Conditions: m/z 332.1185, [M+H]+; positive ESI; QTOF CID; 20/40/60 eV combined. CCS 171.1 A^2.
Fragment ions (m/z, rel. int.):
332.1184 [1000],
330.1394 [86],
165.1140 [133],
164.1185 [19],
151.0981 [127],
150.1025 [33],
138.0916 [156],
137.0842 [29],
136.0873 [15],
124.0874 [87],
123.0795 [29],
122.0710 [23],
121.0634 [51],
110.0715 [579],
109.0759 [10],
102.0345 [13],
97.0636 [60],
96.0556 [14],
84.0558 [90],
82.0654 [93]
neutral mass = 331.1103
precursor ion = C15H18N5O2S+
fragments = 165.1140 C8H13N4+, 151.0981 C7H11N4+, 110.0715 C5H8N3+
formula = C15H17N5O2S
rdbe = 10
groups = nitrile, sulfonamide, benzene ring, piperidine
smiles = Cc1nc(C2CCN(S(=O)(=O)c3ccccc3C#N)CC2)n[nH]1
